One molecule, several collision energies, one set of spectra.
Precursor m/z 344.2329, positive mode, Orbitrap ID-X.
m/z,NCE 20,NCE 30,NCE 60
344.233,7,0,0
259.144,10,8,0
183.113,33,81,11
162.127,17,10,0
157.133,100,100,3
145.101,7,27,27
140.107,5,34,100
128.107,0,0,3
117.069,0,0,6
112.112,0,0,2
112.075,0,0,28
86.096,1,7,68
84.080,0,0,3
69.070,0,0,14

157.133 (C8H17N2O+) is most intense at low collision energy but is overtaken by 140.107 (C8H14NO+) at high collision energy.
Fragmented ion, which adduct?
[M+H]+
What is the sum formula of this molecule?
C20H29N3O2
SMILES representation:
O=C(NCCC(=O)N1CCCCC1)NCC1CCCc2ccccc21
Annotated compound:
1-[3-oxo-3-(piperidin-1-yl)propyl]-3-[(1,2,3,4-tetrahydronaphthalen-1-yl)methyl]urea
